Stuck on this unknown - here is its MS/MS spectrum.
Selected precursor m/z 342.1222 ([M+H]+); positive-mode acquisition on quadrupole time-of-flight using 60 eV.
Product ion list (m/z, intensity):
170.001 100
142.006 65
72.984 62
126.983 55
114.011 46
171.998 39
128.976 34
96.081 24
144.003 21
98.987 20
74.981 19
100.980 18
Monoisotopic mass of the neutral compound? 341.1142. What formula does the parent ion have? C15H21ClN3O4+. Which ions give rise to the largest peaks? 170.001 C7H5ClNO2+; 142.006 C6H5ClNO+; 126.983 C5H2ClNO+. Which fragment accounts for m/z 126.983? C5H2ClNO+. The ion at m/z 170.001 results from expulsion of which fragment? C8H16N2O2. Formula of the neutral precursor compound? C15H20ClN3O4. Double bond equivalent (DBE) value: 7. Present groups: amide; alcohol; methoxy; pyridine; piperidine; aryl chloride. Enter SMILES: CNC(=O)CC1(O)CCCN(C(=O)c2cnc(OC)c(Cl)c2)C1.
